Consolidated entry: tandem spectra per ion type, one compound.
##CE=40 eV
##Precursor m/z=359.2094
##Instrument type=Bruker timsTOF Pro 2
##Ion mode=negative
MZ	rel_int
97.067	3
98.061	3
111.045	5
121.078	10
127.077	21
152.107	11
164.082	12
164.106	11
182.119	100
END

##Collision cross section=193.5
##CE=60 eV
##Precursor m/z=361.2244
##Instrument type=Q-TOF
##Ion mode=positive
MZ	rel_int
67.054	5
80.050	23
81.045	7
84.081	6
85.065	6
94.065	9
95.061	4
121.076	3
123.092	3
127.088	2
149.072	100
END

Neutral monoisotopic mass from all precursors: 360.2167 from 359.2094 as [M-H]-, 360.2171 from 361.2244 as [M+H]+.
1. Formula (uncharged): C19H28N4O3
2. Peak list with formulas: from the [M+H]+ precursor, 149.072 C8H9N2O+; 94.065 C6H8N+; 84.081 C5H10N+; 81.045 C4H5N2+; 80.050 C5H6N+
3. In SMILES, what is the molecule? CC1C(NC(=O)C2CCOCC2)CCN1C(=O)c1cc(C2CC2)nn1C
